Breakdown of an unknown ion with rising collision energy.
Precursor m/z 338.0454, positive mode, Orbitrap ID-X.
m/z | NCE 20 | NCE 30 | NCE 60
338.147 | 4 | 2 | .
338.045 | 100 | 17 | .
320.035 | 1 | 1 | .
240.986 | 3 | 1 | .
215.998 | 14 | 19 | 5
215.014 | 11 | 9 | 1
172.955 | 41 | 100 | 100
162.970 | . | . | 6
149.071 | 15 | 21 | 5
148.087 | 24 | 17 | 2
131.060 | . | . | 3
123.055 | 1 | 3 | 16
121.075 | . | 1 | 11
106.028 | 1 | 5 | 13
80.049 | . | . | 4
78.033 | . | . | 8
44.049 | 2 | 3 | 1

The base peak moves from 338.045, C15H14Cl2N3O2+, at the lowest energy to 172.955, C7H3Cl2O+, at the highest.
Question: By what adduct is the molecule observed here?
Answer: [M+H]+
Question: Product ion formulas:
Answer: 215.998 C9H8Cl2NO+; 215.014 C9H9Cl2N2+; 172.955 C7H3Cl2O+; 149.071 C8H9N2O+; 148.087 C8H10N3+; 123.055 C6H7N2O+; 121.075 C7H9N2+; 106.028 C6H4NO+
Question: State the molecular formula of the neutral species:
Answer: C15H13Cl2N3O2
Question: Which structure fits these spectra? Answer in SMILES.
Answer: O=C(NCCNC(=O)c1ccc(Cl)c(Cl)c1)c1ccncc1
